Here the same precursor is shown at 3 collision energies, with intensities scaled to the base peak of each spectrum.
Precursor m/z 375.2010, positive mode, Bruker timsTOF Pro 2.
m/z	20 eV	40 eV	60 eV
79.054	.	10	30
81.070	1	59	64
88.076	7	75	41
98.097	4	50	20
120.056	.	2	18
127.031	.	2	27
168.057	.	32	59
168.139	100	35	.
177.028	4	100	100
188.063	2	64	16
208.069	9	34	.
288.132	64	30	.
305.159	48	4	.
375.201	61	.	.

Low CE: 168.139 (C10H18NO+) most intense. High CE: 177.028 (C6H4F3N2O+) most intense.
adduct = [M+H]+
fragments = 305.159 C13H20F3N4O+; 288.132 C13H17F3N3O+; 208.069 C7H9F3N3O+; 188.063 C7H8F2N3O+; 177.028 C6H4F3N2O+; 168.139 C10H18NO+; 168.057 C7H7FN3O+; 120.056 C6H6N3+
formula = C17H25F3N4O2
smiles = CCCC(=O)NC1CCC(N(C)C(=O)c2cnn(C)c2C(F)(F)F)CC1
